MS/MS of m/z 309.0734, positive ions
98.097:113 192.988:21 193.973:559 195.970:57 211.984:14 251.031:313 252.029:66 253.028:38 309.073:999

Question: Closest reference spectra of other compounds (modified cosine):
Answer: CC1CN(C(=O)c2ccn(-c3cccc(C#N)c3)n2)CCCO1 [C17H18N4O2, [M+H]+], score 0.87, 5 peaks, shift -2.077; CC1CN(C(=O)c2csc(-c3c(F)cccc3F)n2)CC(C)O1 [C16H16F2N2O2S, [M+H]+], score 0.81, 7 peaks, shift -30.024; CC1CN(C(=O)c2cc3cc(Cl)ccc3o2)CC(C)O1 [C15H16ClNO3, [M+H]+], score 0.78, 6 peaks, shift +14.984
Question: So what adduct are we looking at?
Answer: [M+H]+
Question: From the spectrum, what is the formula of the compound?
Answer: C14H16N2O2S2
Question: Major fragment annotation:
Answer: 251.031 C11H11N2OS2+, 193.973 C8H4NOS2+, 98.097 C6H12N+
Question: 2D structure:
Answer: CC1CN(C(=O)c2csc(-c3ccsc3)n2)C(C)CO1
Question: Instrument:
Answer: Bruker timsTOF Pro 2
Question: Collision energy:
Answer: 20 eV
Question: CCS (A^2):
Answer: 170.3
